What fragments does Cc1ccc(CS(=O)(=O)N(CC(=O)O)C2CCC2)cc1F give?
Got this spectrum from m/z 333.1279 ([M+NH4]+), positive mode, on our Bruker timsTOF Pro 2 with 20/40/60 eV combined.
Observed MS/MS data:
[103.051; 34 | 103.054; 6 | 122.055; 23 | 123.051; 17 | 123.061; 100 | 124.063; 64 | 253.143; 14]
